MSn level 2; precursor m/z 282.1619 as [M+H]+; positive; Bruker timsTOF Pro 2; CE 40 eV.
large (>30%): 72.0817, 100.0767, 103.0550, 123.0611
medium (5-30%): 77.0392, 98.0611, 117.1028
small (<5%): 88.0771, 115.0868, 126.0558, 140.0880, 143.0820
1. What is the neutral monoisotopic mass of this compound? 281.1540
2. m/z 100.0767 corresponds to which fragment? C5H10NO+
3. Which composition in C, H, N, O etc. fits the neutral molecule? C14H20FN3O2
4. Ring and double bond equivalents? 6
5. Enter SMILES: c1cc(F)ccc1CCNC(=O)NCC(C)(C)C(N)=O
